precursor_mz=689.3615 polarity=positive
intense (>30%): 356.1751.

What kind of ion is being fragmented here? [2M+Na]+
MolecularFormula: C18H24FN3O2
Instrument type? Bruker timsTOF Pro 2
Collision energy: 20 eV
Collision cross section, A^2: 256.3
